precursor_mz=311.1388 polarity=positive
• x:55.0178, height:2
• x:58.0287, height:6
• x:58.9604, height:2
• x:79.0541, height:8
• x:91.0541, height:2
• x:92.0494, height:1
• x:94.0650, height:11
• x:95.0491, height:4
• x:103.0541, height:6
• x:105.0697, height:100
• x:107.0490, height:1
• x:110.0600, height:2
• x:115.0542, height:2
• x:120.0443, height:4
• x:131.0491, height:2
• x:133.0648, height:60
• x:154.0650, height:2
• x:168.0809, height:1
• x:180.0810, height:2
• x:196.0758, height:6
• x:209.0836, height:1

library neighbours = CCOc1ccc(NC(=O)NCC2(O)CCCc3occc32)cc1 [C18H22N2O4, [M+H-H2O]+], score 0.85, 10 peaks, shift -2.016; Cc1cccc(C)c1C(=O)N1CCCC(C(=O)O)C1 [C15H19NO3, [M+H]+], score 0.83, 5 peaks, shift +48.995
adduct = [M+H]+
candidate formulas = C8H16F2N8O3 (+0.6 ppm), C18H18N2O3 (-0.7 ppm), C13H27ClN2S2 (+3.6 ppm), C13H21F3N2OS (-3.7 ppm); 21 CHNOPSFCl formulas within 5 ppm
formula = C18H18N2O3
diagnostic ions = 91.0541 = benzyl/tropylium
groups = amide; benzene ring
smiles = C(=O)(NC)c1cccc(NC(=O)C2CCOc3ccccc32)c1
instrument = Orbitrap ID-X
collision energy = 60% (normalized)
